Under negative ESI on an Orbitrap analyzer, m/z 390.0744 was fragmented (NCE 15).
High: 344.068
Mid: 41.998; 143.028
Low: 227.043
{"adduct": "[M+HCOO]-", "formula": "C14H14F3N3O2S", "precursor_ion": "C15H15F3N3O4S-", "fragments": "344.068 C14H13F3N3O2S-, 41.998 CNO-", "diagnostic_ions": "41.998 = cyanate", "rdbe": "8", "smiles": "CCCSc1nnc(CNC(=O)c2cccc(C(F)(F)F)c2)o1"}
